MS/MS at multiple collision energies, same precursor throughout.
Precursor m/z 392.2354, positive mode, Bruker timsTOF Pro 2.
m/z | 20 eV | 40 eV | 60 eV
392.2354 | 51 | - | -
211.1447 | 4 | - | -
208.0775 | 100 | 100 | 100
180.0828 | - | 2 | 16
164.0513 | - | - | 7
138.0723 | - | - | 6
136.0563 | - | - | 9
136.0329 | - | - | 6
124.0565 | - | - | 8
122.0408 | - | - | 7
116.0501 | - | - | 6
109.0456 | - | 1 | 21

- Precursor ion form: [M+H]+
- Annotated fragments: 208.0775 C11H11FNO2+; 180.0828 C10H11FNO+; 109.0456 C7H6F+
- Deduce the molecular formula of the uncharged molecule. C21H30FN3O3
- Compound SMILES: CC(C)N(C)C(=O)C1CCN(C(=O)c2ccc(N3CCOCC3)c(F)c2)CC1
- Structure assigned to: 1-[3-fluoro-4-(morpholin-4-yl)benzoyl]-N-methyl-N-(propan-2-yl)piperidine-4-carboxamide
